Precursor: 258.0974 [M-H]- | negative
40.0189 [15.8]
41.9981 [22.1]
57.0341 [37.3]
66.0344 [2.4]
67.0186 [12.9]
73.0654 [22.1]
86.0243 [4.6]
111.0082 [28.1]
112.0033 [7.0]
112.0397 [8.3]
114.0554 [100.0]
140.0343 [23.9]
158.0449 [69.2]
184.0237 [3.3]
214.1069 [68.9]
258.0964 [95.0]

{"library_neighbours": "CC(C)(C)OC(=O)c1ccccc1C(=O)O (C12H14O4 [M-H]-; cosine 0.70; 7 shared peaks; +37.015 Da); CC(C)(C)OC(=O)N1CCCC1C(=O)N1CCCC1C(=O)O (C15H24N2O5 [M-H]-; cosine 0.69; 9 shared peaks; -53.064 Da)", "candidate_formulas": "C6H18ClN5O4 (-0.2 ppm), C9H19F2NO3S (-2.7 ppm), C11H17NO6 (-3.5 ppm); 6 CHNOPSFCl formulas within 5 ppm", "formula": "C11H17NO6", "fragments": "214.1069 C10H16NO4-, 158.0449 C6H8NO4-, 114.0554 C5H8NO2-, 111.0082 C5H3O3-, 57.0341 C3H5O-", "rdbe": "4", "groups": "carboxylic acid; carbamate; pyrrolidine", "smiles": "CC(C)(C)OC(=O)N1CCC(C(=O)O)C1C(=O)O", "instrument": "Orbitrap ID-X, MSn scans merged into one pseudo-MS2", "collision_energy": "stepped or merged NCE 20/30/40/60"}
